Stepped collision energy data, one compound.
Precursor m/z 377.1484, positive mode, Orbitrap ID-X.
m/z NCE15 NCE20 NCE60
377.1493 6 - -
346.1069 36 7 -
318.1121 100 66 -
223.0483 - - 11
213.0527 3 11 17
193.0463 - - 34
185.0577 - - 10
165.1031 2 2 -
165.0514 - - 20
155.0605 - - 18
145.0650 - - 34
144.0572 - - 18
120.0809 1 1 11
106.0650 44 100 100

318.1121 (C18H15F3NO+) dominates at low energy and 106.0650 (C7H8N+) at high energy.
1. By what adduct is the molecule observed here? [M+H]+
2. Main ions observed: 346.1069 C19H15F3NO2+; 318.1121 C18H15F3NO+; 213.0527 C11H8F3O+; 193.0463 C11H7F2O+; 185.0577 C10H8F3+; 165.0514 C10H7F2+; 155.0605 C10H7N2+; 145.0650 C10H9O+
3. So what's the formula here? C20H19F3N2O2
4. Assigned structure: C(=O)(NC)C(NC(=O)C1CC1c1ccc(C(F)(F)F)cc1)c1ccccc1
